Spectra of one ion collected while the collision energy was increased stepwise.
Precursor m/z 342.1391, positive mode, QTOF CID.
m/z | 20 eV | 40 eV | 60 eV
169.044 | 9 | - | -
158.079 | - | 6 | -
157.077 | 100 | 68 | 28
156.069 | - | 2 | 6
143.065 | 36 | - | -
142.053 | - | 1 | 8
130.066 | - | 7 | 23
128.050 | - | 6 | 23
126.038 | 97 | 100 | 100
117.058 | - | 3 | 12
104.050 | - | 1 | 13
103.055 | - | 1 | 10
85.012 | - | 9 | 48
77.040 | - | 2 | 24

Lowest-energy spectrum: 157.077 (C10H9N2+) on top. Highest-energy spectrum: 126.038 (C6H8NS+) on top.
1. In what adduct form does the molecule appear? [M+H]+
2. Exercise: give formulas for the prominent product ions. 157.077 C10H9N2+, 143.065 C6H11N2S+, 128.050 C9H6N+, 126.038 C6H8NS+, 77.040 C6H5+
3. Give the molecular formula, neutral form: C17H19N5OS
4. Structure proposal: Cc1nc(C(C)NC(=O)NCc2cnn(-c3ccccc3)c2)cs1
